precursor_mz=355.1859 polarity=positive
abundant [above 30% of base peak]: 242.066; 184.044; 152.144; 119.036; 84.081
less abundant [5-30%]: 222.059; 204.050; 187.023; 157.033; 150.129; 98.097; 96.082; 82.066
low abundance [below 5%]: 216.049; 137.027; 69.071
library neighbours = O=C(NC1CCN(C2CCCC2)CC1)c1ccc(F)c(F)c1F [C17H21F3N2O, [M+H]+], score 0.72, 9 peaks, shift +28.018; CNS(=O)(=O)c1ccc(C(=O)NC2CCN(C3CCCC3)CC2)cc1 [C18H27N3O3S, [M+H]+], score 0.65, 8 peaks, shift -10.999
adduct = [M+H]+
formula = C16H21F3N6
fragments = 242.066 C9H7F3N5+; 184.044 C6H4F2N5+; 152.144 C10H18N+; 119.036 C5H3N4+; 84.081 C5H10N+
diagnostic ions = 84.081 = tetrahydropyridinium (piperidine type)
smiles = c1nc2c(NC3CCN(C4CCCC4)CC3)nc(C(F)(F)F)nc2[nH]1
instrument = Bruker timsTOF Pro 2
collision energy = 60 eV
ccs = 174.9
